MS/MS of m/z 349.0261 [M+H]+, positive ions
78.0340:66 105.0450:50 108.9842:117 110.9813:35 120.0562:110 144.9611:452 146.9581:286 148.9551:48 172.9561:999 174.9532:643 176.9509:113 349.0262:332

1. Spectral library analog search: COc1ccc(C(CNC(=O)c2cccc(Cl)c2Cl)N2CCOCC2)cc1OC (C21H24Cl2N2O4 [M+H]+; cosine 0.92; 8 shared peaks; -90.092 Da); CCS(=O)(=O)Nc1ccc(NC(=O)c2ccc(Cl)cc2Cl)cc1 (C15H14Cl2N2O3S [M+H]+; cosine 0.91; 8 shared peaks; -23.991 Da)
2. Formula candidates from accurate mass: C15H6F2N2O6 (-1.6 ppm), C15H10Cl2N4O2 (+2.1 ppm), C15H12ClF3O2S (-3.0 ppm), C11H16ClF2O4PS (+7.1 ppm), C10H12ClF3N2O4S (+8.6 ppm); 144 CHNOPSFCl formulas within 10 ppm
3. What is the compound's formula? C15H10Cl2N4O2
4. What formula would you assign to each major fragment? 172.9561 C7H3Cl2O+; 144.9611 C6H3Cl2+; 120.0562 C6H6N3+; 108.9842 C6H2Cl+; 78.0340 C5H4N+
5. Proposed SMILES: c1ccnc(-c2noc(CNC(=O)c3ccc(Cl)c(Cl)c3)n2)c1
6. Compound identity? 3,4-dichloro-N-{[3-(pyridin-2-yl)-1,2,4-oxadiazol-5-yl]methyl}benzamide
7. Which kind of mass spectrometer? Bruker timsTOF Pro 2
8. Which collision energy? stepped 20/40/60 eV
9. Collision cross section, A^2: 185.8
